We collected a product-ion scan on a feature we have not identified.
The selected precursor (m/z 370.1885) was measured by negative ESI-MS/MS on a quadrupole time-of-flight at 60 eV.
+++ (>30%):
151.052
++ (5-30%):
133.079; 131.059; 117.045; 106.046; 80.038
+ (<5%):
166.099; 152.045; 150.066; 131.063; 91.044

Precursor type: [M-H]-. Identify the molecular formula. C19H25N5O3. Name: 5-{[(3-methyl-4-nitrophenyl)amino]methyl}-N-(propan-2-yl)-4H,5H,6H,7H-pyrazolo[1,5-a]pyridine-3-carboxamide. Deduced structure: Cc1cc(NCC2CCn3ncc(C(=O)NC(C)C)c3C2)ccc1[N+](=O)[O-].
